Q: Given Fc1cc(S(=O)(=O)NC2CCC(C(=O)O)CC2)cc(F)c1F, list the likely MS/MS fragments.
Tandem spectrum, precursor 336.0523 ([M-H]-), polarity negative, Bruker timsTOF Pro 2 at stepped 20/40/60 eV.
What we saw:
77.966;26 NO2S- / 106.011;23 / 111.006;45 / 131.012;123 C6H2F3- / 146.022;292 / 147.007;98 / 194.974;39 C6H2F3O2S- / 209.984;394 C6H3F3NO2S- / 228.101;44 / 292.063;114 C12H13F3NO2S- / 336.053;1000 C13H13F3NO4S-
CCS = 166.0
